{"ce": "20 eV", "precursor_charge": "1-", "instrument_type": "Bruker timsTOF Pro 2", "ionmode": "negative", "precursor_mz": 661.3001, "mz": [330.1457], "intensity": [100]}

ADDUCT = [2M-H]-
FORMULA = C17H21N3O4
FRAGMENTS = 330.1457 C17H20N3O4-
